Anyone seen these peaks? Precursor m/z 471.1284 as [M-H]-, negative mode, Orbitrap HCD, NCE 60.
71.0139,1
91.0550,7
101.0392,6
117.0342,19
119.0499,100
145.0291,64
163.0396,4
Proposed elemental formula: C24H24O10. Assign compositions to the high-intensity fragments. 145.0291 C9H5O2-; 119.0499 C8H7O-; 117.0342 C8H5O-; 101.0392 C8H5-; 91.0550 C7H7-. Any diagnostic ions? 163.0396 = coumarate. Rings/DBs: 13. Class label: Lipids and lipid-like molecules > Fatty Acyls > Fatty acyl glycosides. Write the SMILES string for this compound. c1cc(O)ccc1C=CC(=O)OCC1OC(OC(=Cc2ccccc2)C(=O)O)C(O)C(O)C1O.
